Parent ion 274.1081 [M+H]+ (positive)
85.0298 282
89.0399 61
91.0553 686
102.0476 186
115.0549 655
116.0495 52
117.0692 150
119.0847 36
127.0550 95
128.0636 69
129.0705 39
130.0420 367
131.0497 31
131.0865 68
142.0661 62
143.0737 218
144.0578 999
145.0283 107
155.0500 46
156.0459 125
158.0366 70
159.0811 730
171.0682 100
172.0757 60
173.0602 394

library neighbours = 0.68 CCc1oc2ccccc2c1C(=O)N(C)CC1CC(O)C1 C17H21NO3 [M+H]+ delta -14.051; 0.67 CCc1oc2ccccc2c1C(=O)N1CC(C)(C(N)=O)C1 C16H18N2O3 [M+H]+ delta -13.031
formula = C15H15NO4
smiles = CCc1ccc2occ(C(=O)NC3COC(=O)C3)c2c1
name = 5-ethyl-N-[(3S)-5-oxooxolan-3-yl]-1-benzofuran-3-carboxamide
instrument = Bruker timsTOF Pro 2
collision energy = 60 eV
ccs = 161.4
